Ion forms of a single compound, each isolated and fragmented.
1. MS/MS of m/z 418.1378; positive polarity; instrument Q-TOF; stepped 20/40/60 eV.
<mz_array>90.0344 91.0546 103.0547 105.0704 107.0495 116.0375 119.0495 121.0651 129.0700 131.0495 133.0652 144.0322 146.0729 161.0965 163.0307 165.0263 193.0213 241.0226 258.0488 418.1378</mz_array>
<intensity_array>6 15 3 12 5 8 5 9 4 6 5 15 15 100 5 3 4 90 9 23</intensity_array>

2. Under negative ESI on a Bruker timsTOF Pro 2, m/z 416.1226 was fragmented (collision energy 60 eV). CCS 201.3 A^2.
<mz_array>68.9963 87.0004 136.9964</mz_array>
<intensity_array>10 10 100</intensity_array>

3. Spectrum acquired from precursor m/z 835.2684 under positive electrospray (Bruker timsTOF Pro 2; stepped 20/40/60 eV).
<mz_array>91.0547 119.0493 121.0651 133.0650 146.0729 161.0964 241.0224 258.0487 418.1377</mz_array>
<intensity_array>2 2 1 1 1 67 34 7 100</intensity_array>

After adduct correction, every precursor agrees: 417.1305 from 418.1378 as [M+H]+, 417.1299 from 416.1226 as [M-H]-, 417.1306 from 835.2684 as [2M+H]+.
Empirical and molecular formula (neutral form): C21H18F3N3O3. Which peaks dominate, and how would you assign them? from the [M-H]- precursor, 136.9964 C3F3N2O-; 68.9963 CF3-. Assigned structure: COc1ccccc1C1(CNC(=O)c2cccc(-c3noc(C(F)(F)F)n3)c2)CC1.
